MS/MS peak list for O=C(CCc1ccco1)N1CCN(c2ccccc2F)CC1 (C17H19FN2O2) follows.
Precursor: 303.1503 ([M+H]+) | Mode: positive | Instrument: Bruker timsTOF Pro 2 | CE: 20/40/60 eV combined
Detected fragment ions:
m_z:303.151; y:25; ann:C17H20FN2O2+
m_z:260.109; y:4; ann:C15H15FNO2+
m_z:181.114; y:100; ann:C10H14FN2+
m_z:179.098; y:4; ann:C10H12FN2+
m_z:138.072; y:47; ann:C8H9FN+
m_z:118.065; y:3; ann:C8H8N+
m_z:91.054; y:5
m_z:81.034; y:34; ann:C5H5O+
